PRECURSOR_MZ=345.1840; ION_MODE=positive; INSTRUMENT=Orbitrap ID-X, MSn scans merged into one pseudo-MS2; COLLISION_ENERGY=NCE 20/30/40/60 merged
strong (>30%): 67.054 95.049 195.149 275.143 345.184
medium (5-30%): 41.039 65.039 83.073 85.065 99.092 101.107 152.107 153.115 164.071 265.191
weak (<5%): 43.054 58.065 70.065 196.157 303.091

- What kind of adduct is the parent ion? [M+H]+
- Formula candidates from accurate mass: C16H28N2O4S (-0.7 ppm), C17H21FN6O (+1.8 ppm), C16H25F5O2 (-2.2 ppm), C24H24O2 (-2.6 ppm); 27 CHNOPSFCl formulas within 5 ppm
- Give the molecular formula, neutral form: C16H28N2O4S
- Formula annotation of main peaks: 275.143 C12H23N2O3S+, 195.149 C11H19N2O+, 152.107 C9H14NO+, 95.049 C6H7O+, 85.065 C5H9O+, 67.054 C5H7+, 65.039 C5H5+, 41.039 C3H5+
- Any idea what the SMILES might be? CC(C)C(=O)N1CCCN(C(=O)C2(S(C)(=O)=O)CCCC2)CC1
